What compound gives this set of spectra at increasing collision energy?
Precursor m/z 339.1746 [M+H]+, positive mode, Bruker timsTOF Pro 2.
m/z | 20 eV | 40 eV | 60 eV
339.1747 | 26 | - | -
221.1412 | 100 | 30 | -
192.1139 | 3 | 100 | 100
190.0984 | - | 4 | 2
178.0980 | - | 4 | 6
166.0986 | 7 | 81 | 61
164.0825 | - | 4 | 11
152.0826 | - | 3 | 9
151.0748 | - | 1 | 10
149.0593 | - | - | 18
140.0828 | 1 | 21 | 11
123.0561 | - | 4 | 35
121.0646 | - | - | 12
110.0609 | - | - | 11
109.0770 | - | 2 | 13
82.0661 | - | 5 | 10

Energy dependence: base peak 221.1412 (C11H17N4O+) at low CE -> 192.1139 (C10H14N3O+) at high CE.
{"fragments": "221.1412 C11H17N4O+, 192.1139 C10H14N3O+, 166.0986 C8H12N3O+, 164.0825 C8H10N3O+, 140.0828 C6H10N3O+, 123.0561 C6H7N2O+", "formula": "C15H20F2N6O", "smiles": "c1(CN2CCN(c3nc(C)cc(OC)n3)CC2)nccn1C(F)F"}
